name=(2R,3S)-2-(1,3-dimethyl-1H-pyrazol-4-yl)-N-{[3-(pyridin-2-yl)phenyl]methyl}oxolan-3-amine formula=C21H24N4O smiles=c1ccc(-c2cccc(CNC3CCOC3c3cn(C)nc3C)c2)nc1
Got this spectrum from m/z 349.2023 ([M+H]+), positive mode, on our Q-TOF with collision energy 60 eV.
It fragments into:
115.055	22
141.070	61
166.066	48
167.074	999
168.081	526
CCS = 176.7
